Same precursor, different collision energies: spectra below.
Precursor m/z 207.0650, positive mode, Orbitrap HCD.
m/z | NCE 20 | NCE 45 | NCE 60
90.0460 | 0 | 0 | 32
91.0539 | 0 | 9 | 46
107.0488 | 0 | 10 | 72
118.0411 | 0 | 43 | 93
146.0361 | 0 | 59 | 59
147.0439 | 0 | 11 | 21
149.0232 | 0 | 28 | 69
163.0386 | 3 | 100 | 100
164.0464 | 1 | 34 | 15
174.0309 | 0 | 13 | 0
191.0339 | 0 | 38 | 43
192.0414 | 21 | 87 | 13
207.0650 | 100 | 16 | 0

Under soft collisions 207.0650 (C11H11O4+) leads; under hard collisions 163.0386 (C9H7O3+) leads.
- How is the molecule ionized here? [M+H]+
- Identify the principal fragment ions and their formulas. 192.0414 C10H8O4+, 191.0339 C10H7O4+, 174.0309 C10H6O3+, 164.0464 C9H8O3+, 163.0386 C9H7O3+, 149.0232 C8H5O3+, 147.0439 C9H7O2+, 146.0361 C9H6O2+
- Which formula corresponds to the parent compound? C11H10O4
- Chemical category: Phenylpropanoids and polyketides / Coumarins and derivatives
- Inferred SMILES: COc1ccc2ccc(=O)oc2c1OC
- Any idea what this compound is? 7,8-Dimethoxycoumarin
- Genus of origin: Citrus
